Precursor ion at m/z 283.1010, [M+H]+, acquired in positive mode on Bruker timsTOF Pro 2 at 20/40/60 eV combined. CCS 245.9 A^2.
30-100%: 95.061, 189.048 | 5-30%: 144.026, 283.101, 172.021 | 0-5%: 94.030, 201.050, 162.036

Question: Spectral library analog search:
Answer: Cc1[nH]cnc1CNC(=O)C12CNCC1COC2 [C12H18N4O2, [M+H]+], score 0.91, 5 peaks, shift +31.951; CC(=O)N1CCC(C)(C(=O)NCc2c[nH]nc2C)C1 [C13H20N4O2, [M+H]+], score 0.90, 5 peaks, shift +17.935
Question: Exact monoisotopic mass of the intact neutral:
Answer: 282.0928
Question: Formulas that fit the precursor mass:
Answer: C12H12F2N4O2 (+3.2 ppm), C17H15ClN2 (+4.8 ppm), C6H14F4N4O4 (-4.9 ppm); 32 CHNOPSFCl formulas within 10 ppm
Question: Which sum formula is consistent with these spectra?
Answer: C12H12F2N4O2
Question: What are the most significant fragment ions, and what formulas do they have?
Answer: 189.048 C7H7F2N2O2+; 172.021 C7H4F2NO2+; 144.026 C6H4F2NO+
Question: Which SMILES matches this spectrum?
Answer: Cc1cn[nH]c1CNC(=O)c1ccc(OC(F)F)cn1
